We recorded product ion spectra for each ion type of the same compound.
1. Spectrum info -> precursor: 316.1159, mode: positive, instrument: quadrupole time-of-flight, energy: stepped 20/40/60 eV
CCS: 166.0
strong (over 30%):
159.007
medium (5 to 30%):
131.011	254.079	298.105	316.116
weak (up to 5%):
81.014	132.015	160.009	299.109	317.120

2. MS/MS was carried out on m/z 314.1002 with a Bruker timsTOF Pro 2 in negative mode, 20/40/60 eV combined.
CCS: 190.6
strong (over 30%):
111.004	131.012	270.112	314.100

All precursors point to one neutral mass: 315.1086 from 316.1159 as [M+H]+, 315.1075 from 314.1002 as [M-H]-.
Q: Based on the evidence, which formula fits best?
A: C15H16F3NO3
Q: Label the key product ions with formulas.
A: from the [M+H]+ precursor, 298.105 C15H15F3NO2+; 254.079 C13H11F3NO+; 131.011 C6H2F3+
Q: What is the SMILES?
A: O=C(O)CC1CCCN(C(=O)c2cc(F)c(F)c(F)c2)CC1
